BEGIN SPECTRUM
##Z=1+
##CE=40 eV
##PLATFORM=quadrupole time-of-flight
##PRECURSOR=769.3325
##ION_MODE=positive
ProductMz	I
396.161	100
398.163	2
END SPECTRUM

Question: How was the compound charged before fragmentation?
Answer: [2M+Na]+
Question: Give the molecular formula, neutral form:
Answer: C21H27NO3S
Question: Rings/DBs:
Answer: 9
